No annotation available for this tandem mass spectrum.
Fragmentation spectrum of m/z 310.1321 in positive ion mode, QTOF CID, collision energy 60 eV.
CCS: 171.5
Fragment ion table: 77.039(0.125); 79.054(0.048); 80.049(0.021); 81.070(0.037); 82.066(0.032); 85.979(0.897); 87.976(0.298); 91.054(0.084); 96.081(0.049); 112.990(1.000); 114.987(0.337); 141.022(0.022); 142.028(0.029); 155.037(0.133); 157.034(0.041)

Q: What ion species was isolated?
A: [M+H]+
Q: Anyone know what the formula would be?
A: C15H20ClN3O2
Q: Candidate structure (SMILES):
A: CC(C)c1ncc(Cl)c(C(=O)N2CCC3(CCOC3)C2)n1
